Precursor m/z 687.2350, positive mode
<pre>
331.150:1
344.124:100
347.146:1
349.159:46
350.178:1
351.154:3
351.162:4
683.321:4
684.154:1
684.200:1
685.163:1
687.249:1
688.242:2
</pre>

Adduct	[2M+H]+
Formula	C15H16F3N3O3
Instrument	Bruker timsTOF Pro 2
Collision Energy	20 eV
Ccs	242.2
